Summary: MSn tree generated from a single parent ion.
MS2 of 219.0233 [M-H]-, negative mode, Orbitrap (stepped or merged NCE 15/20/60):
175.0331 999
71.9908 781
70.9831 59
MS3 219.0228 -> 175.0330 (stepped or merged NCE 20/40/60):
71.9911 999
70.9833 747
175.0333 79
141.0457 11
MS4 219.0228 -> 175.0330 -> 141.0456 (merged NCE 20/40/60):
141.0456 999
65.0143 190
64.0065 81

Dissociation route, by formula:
C10H7N2O2S- -(CO2)-> C9H7N2S- -(H2S)-> C9H5N2-
Question: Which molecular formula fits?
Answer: C10H8N2O2S
Question: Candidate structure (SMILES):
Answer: Nc1c(-c2ccccc2)nsc1C(=O)O
